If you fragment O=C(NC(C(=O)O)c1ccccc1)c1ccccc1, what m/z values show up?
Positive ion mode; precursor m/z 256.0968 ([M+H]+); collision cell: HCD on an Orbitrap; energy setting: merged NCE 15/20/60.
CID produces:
MINOR (below 5%): 53.038,256.097 [C15H14NO3+]
MODERATE (5-30%): 77.038 [C6H5+],79.054 [C6H7+],210.092 [C14H12NO+]
MAJOR (above 30% of base peak): 95.049,105.033 [C7H5O+],106.065 [C7H8N+]
